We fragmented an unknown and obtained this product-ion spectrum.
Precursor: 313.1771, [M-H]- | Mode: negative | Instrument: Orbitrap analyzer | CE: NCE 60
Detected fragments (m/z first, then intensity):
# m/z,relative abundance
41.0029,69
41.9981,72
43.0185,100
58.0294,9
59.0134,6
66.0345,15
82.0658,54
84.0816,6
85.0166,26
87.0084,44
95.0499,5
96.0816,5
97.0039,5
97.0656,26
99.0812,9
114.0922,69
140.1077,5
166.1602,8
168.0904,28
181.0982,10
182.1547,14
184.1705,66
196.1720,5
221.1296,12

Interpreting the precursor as [M-H]- gives M = 313.1771 + 1.0073, i.e. 314.1844 Da.
Only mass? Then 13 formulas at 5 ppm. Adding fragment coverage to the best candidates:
C15H26N2O5 +0.7 ppm, 96%
C13H28F2N2O2S +1.3 ppm, 87%
C9H27N6O4P +3.9 ppm, 80%
C16H27FN2OS +5.0 ppm, 78%
Given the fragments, C15H26N2O5 is the most plausible formula (+0.7 ppm; RDBE 4).
Top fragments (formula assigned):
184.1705 C11H22NO-, loss of C4H3NO4
114.0922 C6H12NO-, loss of C9H13NO4
87.0084 C3H3O3-, loss of C12H22N2O2
82.0658 C5H8N-, loss of C10H17NO5
43.0185 C2H3O-, loss of C13H22N2O4
41.9981 CNO-, loss of C14H25NO4; cyanate
41.0029 C2HO-, loss of C13H24N2O4
Taken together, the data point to e-64c (C15H26N2O5; CC(C)CCNC(=O)C(CC(C)C)NC(=O)C1OC1C(=O)O).
Any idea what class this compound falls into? Amino acids, peptides, and analogues
